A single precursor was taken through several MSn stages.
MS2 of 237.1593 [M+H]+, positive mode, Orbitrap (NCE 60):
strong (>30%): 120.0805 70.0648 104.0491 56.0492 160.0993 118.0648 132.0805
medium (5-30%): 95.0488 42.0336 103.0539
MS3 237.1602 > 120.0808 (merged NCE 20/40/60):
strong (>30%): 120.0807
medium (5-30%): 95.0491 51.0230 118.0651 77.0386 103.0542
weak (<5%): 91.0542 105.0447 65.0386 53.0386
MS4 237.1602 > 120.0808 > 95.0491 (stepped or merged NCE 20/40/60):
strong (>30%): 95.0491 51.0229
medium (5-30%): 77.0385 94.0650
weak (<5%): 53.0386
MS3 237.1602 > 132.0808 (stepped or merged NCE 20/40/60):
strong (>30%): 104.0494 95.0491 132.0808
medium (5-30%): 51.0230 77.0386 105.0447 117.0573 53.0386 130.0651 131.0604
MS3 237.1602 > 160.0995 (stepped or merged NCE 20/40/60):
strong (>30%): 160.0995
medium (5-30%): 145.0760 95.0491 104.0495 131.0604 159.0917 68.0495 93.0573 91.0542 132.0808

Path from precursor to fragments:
C13H21N2O2+ -(C5H11NO2)-> C8H10N+
C13H21N2O2+ -(C4H11NO2)-> C9H10N+
C13H21N2O2+ -(C3H9O2)-> C10H12N2+
FORMULA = C13H20N2O2
SMILES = OCC(O)CN1CCN(c2ccccc2)CC1
